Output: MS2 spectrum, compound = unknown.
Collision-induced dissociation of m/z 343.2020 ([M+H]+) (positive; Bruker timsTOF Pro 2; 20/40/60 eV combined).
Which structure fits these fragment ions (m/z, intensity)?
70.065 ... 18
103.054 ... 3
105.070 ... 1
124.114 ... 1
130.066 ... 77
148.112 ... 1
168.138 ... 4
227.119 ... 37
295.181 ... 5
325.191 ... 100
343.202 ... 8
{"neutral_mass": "342.1943", "precursor_ion": "C20H27N2O3+", "fragments": "325.191 C20H25N2O2+, 227.119 C14H15N2O+, 130.066 C9H8N+", "neutral_losses": "H2O (water) to 325.191", "diagnostic_ions": "130.066 = indolylmethyl (quinolinium), 70.065 = pyrrolinium (proline/pyrrolidine immonium)", "formula": "C20H26N2O3", "rdbe": "9", "groups": "amide; alcohol; benzene ring; indole; pyrrolidine", "smiles": "CC1(O)CCOCC1C1CCCN1C(=O)Cc1c[nH]c2ccccc12"}
